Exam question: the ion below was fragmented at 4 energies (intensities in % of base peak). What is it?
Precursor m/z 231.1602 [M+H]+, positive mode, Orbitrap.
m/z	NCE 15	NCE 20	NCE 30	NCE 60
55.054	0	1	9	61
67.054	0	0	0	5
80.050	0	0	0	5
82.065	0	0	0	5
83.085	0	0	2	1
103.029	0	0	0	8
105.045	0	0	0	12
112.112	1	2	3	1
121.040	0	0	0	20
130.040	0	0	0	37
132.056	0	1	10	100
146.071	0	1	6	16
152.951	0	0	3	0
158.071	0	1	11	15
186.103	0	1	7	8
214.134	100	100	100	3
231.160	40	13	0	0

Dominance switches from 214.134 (C13H16N3+) to 132.056 (C7H6N3+) across the collision energy range.
Question: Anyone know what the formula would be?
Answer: C13H18N4
Question: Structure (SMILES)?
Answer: N#Cc1ccc(N2CCC(CCN)CC2)cn1
